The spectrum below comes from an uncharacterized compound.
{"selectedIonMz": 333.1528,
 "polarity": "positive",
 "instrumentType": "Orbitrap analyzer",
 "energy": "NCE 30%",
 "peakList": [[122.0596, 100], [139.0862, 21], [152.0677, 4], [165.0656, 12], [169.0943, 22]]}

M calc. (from [M+H]+): 333.1528 - 1.0073 = 332.1455 Da
Candidate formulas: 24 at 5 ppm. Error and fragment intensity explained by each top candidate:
C12H24N6OS2 +0.7 ppm, 76%
C12H16N10O2 -0.7 ppm, 100%
C14H19F3N4O2 -1.5 ppm, 100%
C15H23F2N2O2P -3.0 ppm, 97%
C11H20N6O6 +3.3 ppm, 86%
Both C14H19F3N4O2 and C12H16N10O2 account for the product ions equally. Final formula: C14H19F3N4O2 (-1.5 ppm, RDBE 6).
Fragment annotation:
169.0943 C6H12F3N2+, loss of C8H8N2O2
165.0656 C8H9N2O2+, loss of C6H11F3N2
152.0677 C6H9F3N+, loss of C8H11N3O2
139.0862 C7H11N2O+, loss of C7H9F3N2O
122.0596 C7H8NO+, loss of C7H12F3N3O
Annotated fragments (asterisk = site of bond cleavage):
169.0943 *NC1CCN(CC(F)(F)F)C1
165.0656 *C(=O)NCc1cc(C)c[nH]c1=O
152.0677 *C1CCN(CC(F)(F)F)C1
139.0862 *NCc1cc(C)c[nH]c1=O
Verdict: Cc1c[nH]c(=O)c(CNC(=O)NC2CCN(CC(F)(F)F)C2)c1 (formula C14H19F3N4O2).
